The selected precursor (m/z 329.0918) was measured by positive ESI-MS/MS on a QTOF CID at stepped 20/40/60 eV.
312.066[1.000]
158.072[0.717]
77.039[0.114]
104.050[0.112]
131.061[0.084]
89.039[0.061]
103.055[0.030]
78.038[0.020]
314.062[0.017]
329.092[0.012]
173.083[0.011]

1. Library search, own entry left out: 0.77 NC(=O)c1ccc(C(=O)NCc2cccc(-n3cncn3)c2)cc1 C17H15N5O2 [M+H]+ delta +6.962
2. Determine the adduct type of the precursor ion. [M+H]+
3. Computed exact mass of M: 328.0839
4. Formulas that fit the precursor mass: C10H10F2N8O3 (+0.4 ppm), C15H13ClN6O (+1.8 ppm), C14H17ClF4O2 (-2.4 ppm), C9H18Cl2N6O3 (+8.5 ppm); 84 CHNOPSFCl formulas within 10 ppm
5. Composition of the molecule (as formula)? C15H13ClN6O
6. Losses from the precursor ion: H3N (ammonia) to 312.066
7. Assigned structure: NC(=O)c1cnc(NCc2cccc(-n3cncn3)c2)c(Cl)c1
